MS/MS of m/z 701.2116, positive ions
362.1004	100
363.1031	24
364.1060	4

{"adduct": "[2M+Na]+", "neutral_mass": "339.1107", "formula": "C19H17NO5", "instrument": "Bruker timsTOF Pro 2", "collision_energy": "20/40/60 eV combined", "ccs": "272.1"}
